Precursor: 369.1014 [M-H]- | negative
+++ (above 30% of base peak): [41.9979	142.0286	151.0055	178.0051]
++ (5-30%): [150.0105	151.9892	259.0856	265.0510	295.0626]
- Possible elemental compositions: C20H19ClN2O3 (+0.7 ppm), C11H20F5N2O4P (+1.6 ppm), C15H20Cl2N6O (+3.0 ppm), C8H21F3N6O3S2 (+4.9 ppm); 62 CHNOPSFCl formulas within 5 ppm
- Predicted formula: C20H19ClN2O3
- Major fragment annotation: 41.9979 CNO-
- Deduced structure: CCOC(=O)c1c(NCc2ccc(C)cc2)c2ccc(Cl)cc2[nH]c1=O
- Compound: ETHYL 7-CHLORO-4-{[(4-METHYLPHENYL)METHYL]AMINO}-2-OXO-1,2-DIHYDROQUINOLINE-3-CARBOXYLATE
- MS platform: Orbitrap ID-X
- Energy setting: NCE 60%
